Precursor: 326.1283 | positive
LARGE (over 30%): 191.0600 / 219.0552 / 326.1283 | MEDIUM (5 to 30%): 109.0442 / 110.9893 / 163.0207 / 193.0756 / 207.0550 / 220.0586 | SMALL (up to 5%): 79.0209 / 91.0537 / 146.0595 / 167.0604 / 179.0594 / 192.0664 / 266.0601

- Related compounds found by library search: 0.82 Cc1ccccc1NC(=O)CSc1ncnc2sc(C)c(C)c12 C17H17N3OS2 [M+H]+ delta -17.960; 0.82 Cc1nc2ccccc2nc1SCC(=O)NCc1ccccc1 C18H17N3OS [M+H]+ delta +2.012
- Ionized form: [M+H]+
- Possible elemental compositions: C11H13F2N9O (-0.3 ppm), C13H16F5N3O (-1.0 ppm), C11H21F2N5S2 (+1.2 ppm), C21H15N3O (-1.5 ppm), C11H24N3O4PS (-4.6 ppm); 21 CHNOPSFCl formulas within 5 ppm
- Which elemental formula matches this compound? C21H15N3O
- Elemental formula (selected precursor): C21H16N3O+
- Determine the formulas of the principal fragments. 266.0601 C19H8NO+, 219.0552 C14H7N2O+, 207.0550 C13H7N2O+, 193.0756 C13H9N2+, 191.0600 C13H7N2+
- Connectivity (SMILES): Cc1ccccc1NC(=O)c1cc(C#N)c2c3ccccc3ccn12
- Compound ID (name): 1-cyano-N-(2-methylphenyl)pyrrolo[2,1-a]isoquinoline-3-carboxamide
- Instrument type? Orbitrap ID-X
- Which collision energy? stepped or merged NCE 20/30/60
